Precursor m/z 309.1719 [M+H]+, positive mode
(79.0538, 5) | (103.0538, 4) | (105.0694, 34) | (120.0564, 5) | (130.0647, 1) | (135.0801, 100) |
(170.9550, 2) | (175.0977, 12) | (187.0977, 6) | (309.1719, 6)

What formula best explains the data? C18H20N4O. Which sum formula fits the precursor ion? C18H21N4O+. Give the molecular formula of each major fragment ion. 187.0977 C10H11N4+, 175.0977 C9H11N4+, 135.0801 C9H11O+, 105.0694 C8H9+, 103.0538 C8H7+, 79.0538 C6H7+. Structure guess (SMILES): C1CC1c1cc2c(NCCc3cccc(OC)c3)nccn2n1. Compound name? 2-cyclopropyl-N-[2-(3-methoxyphenyl)ethyl]pyrazolo[1,5-a]pyrazin-4-amine. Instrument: Orbitrap ID-X. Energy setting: NCE 45.
